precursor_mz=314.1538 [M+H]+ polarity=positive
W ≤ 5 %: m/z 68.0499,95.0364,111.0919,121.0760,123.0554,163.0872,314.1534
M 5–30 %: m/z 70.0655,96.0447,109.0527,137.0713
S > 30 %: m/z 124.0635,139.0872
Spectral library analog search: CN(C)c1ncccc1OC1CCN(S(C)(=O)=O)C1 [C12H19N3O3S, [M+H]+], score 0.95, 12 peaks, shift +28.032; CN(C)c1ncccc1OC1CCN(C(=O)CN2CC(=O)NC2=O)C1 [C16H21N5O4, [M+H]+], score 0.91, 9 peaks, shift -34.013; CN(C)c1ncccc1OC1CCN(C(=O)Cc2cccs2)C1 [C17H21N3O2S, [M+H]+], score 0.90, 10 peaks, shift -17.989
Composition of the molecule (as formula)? C14H23N3O3S
Top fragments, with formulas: 139.0872 C7H11N2O+, 124.0635 C6H8N2O+, 109.0527 C6H7NO+, 96.0447 C5H6NO+, 70.0655 C4H8N+
Class-specific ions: 70.0655 = pyrrolinium (proline/pyrrolidine immonium)
Propose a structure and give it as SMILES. C1C(Oc2cccnc2N(C)C)CCN1S(=O)(=O)CCC
Compound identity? N,N-dimethyl-3-{[1-(propane-1-sulfonyl)pyrrolidin-3-yl]oxy}pyridin-2-amine
Instrument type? Bruker timsTOF Pro 2
Energy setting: 40 eV
CCS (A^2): 165.3
